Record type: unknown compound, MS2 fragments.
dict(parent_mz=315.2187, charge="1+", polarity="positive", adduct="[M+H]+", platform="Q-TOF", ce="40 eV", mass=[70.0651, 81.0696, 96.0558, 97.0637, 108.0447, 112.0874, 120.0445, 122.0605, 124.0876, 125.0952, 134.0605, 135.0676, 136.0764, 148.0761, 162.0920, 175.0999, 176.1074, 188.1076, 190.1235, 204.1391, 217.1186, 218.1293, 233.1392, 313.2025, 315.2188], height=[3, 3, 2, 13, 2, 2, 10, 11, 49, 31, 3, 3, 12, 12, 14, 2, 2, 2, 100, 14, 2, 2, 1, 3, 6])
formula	C18H26N4O
smiles	CCn1c(C)nnc1COc1ccccc1N1CCCC(C)C1
name	1-{2-[(4-ethyl-5-methyl-4H-1,2,4-triazol-3-yl)methoxy]phenyl}-3-methylpiperidine
